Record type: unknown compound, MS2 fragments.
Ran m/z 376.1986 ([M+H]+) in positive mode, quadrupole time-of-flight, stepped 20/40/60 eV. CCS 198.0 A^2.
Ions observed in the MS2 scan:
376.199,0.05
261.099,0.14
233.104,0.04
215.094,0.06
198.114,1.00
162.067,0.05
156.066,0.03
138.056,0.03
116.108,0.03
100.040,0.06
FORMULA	C18H25N5O4
SMILES	CC(C)C1(O)CN(C(=O)CCC(=O)Nc2ccc3c(n2)n(C)c(=O)n3C)C1
